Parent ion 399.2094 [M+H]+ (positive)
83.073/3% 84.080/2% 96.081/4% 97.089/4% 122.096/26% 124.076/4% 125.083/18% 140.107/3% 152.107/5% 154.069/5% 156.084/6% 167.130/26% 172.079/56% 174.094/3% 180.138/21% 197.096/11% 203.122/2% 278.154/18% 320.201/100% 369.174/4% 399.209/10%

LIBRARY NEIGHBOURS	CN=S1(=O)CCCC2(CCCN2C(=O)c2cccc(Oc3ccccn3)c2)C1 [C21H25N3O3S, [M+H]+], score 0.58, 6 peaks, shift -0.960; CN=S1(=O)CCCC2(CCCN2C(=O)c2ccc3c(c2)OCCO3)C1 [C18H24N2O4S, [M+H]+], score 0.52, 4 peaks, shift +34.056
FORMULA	C23H30N2O2S
PRECURSOR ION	C23H31N2O2S+
FRAGMENTS	320.201 C22H26NO+; 180.138 C11H18NO+; 172.079 C8H14NOS+; 167.130 C10H17NO+; 122.096 C8H12N+
GROUPS	amide, benzene ring, pyrrolidine
SMILES	CN=S1(=O)CCCC2(CCCN2C(=O)CCCc2ccc3ccccc3c2)C1
INSTRUMENT	Orbitrap ID-X
COLLISION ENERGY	30% (normalized)
